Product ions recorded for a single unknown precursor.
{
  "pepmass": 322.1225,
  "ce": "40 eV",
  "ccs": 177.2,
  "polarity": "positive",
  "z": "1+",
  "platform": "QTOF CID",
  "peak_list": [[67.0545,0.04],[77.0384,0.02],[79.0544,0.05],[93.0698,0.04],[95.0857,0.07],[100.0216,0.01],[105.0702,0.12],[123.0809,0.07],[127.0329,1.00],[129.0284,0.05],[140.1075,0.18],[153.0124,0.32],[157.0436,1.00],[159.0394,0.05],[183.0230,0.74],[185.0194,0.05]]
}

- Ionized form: [M+H]+
- Neutral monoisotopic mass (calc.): 321.1147
- What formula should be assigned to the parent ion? C15H20N3O3S+
- Write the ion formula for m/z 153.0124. C6H5N2OS+
- The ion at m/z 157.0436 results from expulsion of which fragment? C9H11NO2
- Which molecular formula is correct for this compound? C15H19N3O3S
- Inferred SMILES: O=C(NCC1CC2OC1C1CC21)Nc1nc2c(s1)COCC2
